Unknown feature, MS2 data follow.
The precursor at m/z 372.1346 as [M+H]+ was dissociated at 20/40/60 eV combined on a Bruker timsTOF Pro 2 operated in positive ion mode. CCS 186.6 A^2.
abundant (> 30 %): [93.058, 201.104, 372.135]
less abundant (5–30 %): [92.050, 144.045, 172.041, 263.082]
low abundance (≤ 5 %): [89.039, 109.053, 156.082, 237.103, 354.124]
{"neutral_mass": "371.1270", "precursor_ion": "C22H18N3O3+", "fragments": "201.104 C12H13N2O+; 172.041 C10H6NO2+; 93.058 C6H7N+", "formula": "C22H17N3O3", "rdbe": "16", "groups": "amide, benzene ring, pyridine", "smiles": "O=C(Nc1cccc(OCc2ccccn2)c1)c1c[nH]c(=O)c2ccccc12"}
